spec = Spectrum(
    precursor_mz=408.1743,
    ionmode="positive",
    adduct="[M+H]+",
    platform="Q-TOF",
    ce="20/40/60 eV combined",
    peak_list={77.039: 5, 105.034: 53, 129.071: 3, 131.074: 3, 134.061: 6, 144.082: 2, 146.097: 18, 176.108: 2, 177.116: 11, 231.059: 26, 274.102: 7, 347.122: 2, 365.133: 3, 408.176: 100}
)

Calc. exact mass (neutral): 407.1667
Assigned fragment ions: 274.102 C14H16N3OS+; 231.059 C12H11N2OS+; 177.116 C11H15NO+; 146.097 C10H12N+; 134.061 C8H8NO+; 129.071 C10H9+; 105.034 C7H5O+; 77.039 C6H5+
So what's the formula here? C23H25N3O2S
Molecular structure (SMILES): CC1(c2ccccc2)CN(Cc2csc(CNC(=O)c3ccccc3)n2)CCO1
